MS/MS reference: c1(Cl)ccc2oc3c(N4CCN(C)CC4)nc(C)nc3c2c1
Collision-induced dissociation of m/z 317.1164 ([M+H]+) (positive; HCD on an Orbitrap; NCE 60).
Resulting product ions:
m/z 42.0338, rel 9 / m/z 44.0494, rel 4 / m/z 56.0494, rel 3 / m/z 58.0650, rel 10 / m/z 70.0649, rel 4 / m/z 82.0649, rel 3 / m/z 84.0806, rel 12 / m/z 99.0915, rel 4 / m/z 190.0056, rel 3 / m/z 192.0214, rel 10 / m/z 193.0167, rel 5 / m/z 217.0167, rel 92 / m/z 219.0325, rel 49 / m/z 220.0278, rel 7 / m/z 232.0404, rel 6 / m/z 233.0482, rel 28 / m/z 246.0436, rel 4 / m/z 260.0593, rel 100 / m/z 286.0752, rel 3 / m/z 317.1176, rel 3
